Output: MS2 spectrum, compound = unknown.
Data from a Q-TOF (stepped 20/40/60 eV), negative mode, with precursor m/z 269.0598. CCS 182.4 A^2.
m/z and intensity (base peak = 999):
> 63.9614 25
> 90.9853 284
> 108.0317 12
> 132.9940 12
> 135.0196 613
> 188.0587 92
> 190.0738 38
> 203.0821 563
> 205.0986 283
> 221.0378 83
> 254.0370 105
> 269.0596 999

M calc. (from [M-H]-): 269.0598 + 1.0073 = 270.0671 Da
Within 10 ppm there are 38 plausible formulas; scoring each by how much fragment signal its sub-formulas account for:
C11H14N2O4S -1.3 ppm, 100%
C6H15ClN6O2S +1.9 ppm, 70%
C8H15FN2O5S -5.5 ppm, 71%
C9H19O5PS -7.4 ppm, 70%
C10H19ClO4S -8.1 ppm, 68%
C11H14N2O4S explains the most fragment signal, so it is taken as the formula (-1.3 ppm, 6 rings plus double bonds).
Annotated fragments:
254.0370 C10H10N2O4S-, loss of a methyl radical (CH3)
221.0378 C10H9N2O2S-, loss of CH4O2
205.0986 C11H13N2O2-, loss of sulfur dioxide (O2S)
203.0821 C11H11N2O2-, loss of H2O2S
188.0587 C10H8N2O2-, loss of CH5O2S
135.0196 C6H3N2O2-, loss of C5H10O2S
90.9853 C2H3O2S-, loss of C9H10N2O2
Record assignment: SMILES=COc1ccc(NC(=O)C2CCS(=O)(=O)C2)cn1; formula=C11H14N2O4S
Record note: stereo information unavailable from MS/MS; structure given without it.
